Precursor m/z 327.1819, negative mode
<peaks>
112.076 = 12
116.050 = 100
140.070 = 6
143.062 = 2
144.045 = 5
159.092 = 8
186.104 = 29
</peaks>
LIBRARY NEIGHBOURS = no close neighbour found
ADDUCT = [M-H]-
NEUTRAL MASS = 328.1899
CANDIDATE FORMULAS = C18H24N4O2 (-2.3 ppm), C10H26ClFN8O (-3.2 ppm), C13H27F3N4S (-5.1 ppm), C17H29ClN2O2 (-7.9 ppm), C13H24N6O4 (+10.0 ppm); 31 CHNOPSFCl formulas within 10 ppm
FORMULA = C18H24N4O2
PRECURSOR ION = C18H23N4O2-
SMILES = CC(NC(=O)NC1CCCCC1O)c1ccccc1-n1cccn1
INSTRUMENT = Bruker timsTOF Pro 2
COLLISION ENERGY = 40 eV
CCS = 183.9
